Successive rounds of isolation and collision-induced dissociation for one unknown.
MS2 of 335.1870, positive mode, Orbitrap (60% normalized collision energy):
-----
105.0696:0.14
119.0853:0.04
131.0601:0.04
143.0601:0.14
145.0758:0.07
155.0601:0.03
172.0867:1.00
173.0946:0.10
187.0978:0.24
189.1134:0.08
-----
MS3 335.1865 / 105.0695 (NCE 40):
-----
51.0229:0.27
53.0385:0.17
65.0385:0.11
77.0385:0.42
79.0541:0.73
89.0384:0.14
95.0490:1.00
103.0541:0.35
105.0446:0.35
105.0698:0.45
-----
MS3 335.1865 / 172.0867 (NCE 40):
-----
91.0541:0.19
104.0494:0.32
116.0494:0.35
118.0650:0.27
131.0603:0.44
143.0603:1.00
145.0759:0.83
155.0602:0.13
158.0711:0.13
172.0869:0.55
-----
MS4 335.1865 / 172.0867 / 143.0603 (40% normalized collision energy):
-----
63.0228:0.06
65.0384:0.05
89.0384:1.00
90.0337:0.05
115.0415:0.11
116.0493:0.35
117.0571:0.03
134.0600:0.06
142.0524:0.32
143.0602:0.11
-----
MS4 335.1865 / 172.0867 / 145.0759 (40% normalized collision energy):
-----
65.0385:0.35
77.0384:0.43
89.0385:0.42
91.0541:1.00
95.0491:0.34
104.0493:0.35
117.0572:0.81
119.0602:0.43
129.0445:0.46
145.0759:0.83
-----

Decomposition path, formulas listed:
C20H23N4O+, minus C12H14N4O gives C8H9+
C20H23N4O+, minus C10H13NO gives C10H10N3+, minus CH3N gives C9H7N2+
C20H23N4O+, minus C10H13NO gives C10H10N3+, minus CHN gives C9H9N2+
ADDUCT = [M+H]+
FORMULA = C20H22N4O
SMILES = Cc1ccccc1CCC(=O)NCc1ccc(-c2cnn(C)c2)nc1
